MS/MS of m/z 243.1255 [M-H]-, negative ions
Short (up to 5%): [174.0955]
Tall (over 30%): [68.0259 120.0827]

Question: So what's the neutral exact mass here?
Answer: 244.1324
Question: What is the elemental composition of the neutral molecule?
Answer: C13H16N4O
Question: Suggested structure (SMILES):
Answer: Cc1cc(C)cc(NC(=O)C(C)n2cncn2)c1
Question: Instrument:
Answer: Bruker timsTOF Pro 2
Question: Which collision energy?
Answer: 60 eV
Question: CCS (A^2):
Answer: 162.0
